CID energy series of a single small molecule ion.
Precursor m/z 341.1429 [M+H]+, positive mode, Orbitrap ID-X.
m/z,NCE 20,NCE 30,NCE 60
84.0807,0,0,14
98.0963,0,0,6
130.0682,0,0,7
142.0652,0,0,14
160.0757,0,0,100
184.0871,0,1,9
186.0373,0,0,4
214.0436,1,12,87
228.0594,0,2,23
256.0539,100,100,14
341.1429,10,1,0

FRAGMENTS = 256.0539 C13H10N3OS+, 228.0594 C12H10N3S+, 214.0436 C11H8N3S+, 84.0807 C5H10N+
FORMULA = C18H20N4OS
SMILES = Cc1cc2nnc(SCC(=O)N3CCCCC3)n2c2ccccc12
